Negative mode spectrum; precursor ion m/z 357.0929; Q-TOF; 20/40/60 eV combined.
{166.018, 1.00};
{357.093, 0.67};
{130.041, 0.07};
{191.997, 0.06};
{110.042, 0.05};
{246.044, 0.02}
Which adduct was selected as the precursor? [M-H]-
Monoisotopic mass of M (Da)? 358.0997
What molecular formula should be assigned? C18H16ClFN4O
What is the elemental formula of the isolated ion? C18H15ClFN4O-
Structure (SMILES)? O=C(Nc1nc2c(Cl)cccc2[nH]1)C1CCN(c2ccccc2F)C1
